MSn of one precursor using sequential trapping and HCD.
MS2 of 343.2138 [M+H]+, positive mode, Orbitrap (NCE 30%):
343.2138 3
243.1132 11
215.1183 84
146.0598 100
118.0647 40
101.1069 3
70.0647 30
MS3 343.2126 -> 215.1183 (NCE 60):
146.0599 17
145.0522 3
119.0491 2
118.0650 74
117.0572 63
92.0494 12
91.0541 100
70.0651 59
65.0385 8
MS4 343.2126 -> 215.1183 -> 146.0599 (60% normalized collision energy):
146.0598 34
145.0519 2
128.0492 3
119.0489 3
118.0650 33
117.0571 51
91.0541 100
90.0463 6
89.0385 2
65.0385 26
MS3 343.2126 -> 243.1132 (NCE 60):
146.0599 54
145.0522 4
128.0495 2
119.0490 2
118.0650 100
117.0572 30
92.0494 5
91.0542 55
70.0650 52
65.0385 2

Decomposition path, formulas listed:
C19H27N4O2+ -(C6H12N2O)-> C13H15N2O+ -(C4H7N)-> C9H8NO+
C19H27N4O2+ -(C5H12N2)-> C14H15N2O2+
Identify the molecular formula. C19H26N4O2. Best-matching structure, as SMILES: CN1CCN(C(=O)C2CCCN2C(=O)C2CC2c2ccncc2)CC1.
